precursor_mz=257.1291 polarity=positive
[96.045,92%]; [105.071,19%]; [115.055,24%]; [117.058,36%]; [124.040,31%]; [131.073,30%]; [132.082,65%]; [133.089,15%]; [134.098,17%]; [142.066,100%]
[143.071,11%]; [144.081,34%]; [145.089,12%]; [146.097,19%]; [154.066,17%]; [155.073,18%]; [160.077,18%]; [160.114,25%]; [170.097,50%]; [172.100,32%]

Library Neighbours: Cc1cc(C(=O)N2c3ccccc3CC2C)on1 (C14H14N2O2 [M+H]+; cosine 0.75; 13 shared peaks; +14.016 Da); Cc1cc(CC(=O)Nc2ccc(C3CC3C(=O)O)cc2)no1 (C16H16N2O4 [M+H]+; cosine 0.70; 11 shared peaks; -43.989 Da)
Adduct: [M+H]+
Formula: C15H16N2O2
Rdbe: 9
Smiles: Cc1nc(C)c(C(=O)N2CCc3c(C)cccc32)o1
Instrument: Bruker timsTOF Pro 2
Collision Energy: 40 eV
Ccs: 160.0
